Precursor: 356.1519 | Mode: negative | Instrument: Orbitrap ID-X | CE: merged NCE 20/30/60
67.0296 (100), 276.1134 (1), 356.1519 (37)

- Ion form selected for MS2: [M-H]-
- Assigned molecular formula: C21H19N5O
- Proposed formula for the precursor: C21H18N5O-
- Assign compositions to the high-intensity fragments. 67.0296 C3H3N2-
- how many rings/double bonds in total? 15
- Tentative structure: O=C(Nc1ccc(Cn2ccnc2)cc1)c1cccc(Cn2ccnc2)c1
